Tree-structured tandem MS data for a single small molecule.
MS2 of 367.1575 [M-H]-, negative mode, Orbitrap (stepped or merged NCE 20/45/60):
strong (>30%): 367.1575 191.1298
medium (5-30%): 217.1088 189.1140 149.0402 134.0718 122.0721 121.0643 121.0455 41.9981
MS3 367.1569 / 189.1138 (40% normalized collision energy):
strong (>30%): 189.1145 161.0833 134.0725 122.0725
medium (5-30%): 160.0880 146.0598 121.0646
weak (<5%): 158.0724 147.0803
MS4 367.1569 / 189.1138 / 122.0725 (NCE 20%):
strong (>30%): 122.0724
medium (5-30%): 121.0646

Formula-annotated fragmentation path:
C20H20FN4O2-, minus C10H7FO2 gives C10H13N4-, minus C4H5N gives C6H8N3-
1. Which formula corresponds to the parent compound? C20H21FN4O2
2. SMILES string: Cc1c(C(=O)N2CCCC(c3n[nH]c(C4CC4)n3)C2)oc2ccc(F)cc12
